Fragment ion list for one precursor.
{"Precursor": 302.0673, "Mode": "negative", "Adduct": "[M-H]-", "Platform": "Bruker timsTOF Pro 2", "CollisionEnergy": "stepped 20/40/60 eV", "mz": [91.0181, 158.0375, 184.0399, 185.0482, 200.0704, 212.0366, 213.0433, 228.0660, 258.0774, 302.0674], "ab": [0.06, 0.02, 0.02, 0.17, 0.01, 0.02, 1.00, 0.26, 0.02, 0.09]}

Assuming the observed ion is [M-H]-, M is 302.0673 + 1.0073 = 303.0746 Da.
Accurate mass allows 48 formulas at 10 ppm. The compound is C15H13NO6 (+1.0 ppm, 10 rings plus double bonds).
Which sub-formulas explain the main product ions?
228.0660 C13H10NO3-, loss of C2H2O3
213.0433 C12H7NO3-, loss of C3H5O3
91.0181 C6H3O-, loss of C9H9NO5
Our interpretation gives 5-{[(1,3-dioxaindan-4-yl)formamido]methyl}-2-methylfuran-3-carboxylic acid (C15H13NO6): Cc1oc(CNC(=O)c2cccc3c2OCO3)cc1C(=O)O
